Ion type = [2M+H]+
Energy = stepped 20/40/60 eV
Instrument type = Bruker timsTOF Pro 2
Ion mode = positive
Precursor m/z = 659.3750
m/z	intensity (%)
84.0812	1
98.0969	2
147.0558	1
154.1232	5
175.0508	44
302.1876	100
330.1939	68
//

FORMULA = C17H23N5O2
SMILES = CCC1(C)CCCN(C(=O)c2ccc(OC)c(-n3cnnn3)c2)C1
